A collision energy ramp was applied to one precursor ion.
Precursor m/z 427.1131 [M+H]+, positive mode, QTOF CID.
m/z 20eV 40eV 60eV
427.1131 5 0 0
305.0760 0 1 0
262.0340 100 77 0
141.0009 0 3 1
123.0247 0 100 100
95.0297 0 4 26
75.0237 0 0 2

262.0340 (C13H9FNO2S+) is most intense at low collision energy but is overtaken by 123.0247 (C7H4FO+) at high collision energy.
{"fragments": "262.0340 C13H9FNO2S+, 123.0247 C7H4FO+, 95.0297 C6H4F+", "formula": "C22H19FN2O4S", "smiles": "Cc1cc(NC(=O)c2cccc(F)c2)sc1C(=O)N1CCOc2cc(O)ccc2C1"}
